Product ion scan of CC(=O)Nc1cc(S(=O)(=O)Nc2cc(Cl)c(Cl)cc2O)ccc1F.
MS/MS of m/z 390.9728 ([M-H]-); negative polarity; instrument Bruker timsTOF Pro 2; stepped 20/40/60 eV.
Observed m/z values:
dominant (over 30%) at m/z 216.014 [C8H7FNO3S-], 152.052 [C8H7FNO-].
intermediate (5 to 30%) at m/z 390.974 [C14H10Cl2FN2O4S-], 132.046 [C8H6NO-].
minor (up to 5%) at m/z 110.041 [C6H5FN-], 196.008 [C8H6NO3S-].
CCS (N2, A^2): 176.5
